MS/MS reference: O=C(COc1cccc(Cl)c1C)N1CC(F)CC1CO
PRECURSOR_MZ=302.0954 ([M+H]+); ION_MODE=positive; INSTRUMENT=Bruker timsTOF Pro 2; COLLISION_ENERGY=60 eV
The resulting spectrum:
Product m/z          RelativeIntensity    Annotation
80.050               8                    C5H6N+
82.065               10                   C5H8N+
88.056               8                    C4H7FN+
89.039               33                   C7H5+
90.047               8                    C7H6+
91.055               11                   C4H8FO+
94.064               2                    C6H8N+
99.000               19                   C5H4Cl+
100.056              4                    C5H7FN+
102.072              9                    C5H9FN+
110.060              3                    C6H8NO+
125.016              100
127.032              2
130.067              15                   C6H9FNO+
155.026              3
